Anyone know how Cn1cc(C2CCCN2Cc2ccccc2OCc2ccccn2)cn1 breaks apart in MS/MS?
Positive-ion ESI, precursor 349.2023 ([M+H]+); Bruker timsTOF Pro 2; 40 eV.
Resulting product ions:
mass:
198.0916,196.0760,183.0683,181.0886,180.0808,170.0965,168.0811,167.0727,156.0809,155.0731,154.0656,130.0653,92.0500
RA:
1000,82,106,32,33,239,65,27,52,24,26,31,241
ann:
C13H12NO+,C13H10NO+,-,C13H11N+,C13H10N+,C12H12N+,C12H10N+,C12H9N+,C11H10N+,C11H9N+,C11H8N+,C9H8N+,C6H6N+
